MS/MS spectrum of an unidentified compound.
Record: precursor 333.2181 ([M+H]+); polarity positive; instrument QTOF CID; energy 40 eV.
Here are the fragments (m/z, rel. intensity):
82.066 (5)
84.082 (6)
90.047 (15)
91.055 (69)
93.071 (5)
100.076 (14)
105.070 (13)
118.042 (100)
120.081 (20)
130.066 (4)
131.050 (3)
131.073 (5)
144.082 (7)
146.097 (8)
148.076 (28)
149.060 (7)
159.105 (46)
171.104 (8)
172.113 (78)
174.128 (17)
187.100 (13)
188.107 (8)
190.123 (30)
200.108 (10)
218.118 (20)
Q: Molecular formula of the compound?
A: C19H28N2O3
Q: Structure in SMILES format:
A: CC1CN(Cc2ccc(C(=O)N3CCCC3CO)cc2)CC(C)O1
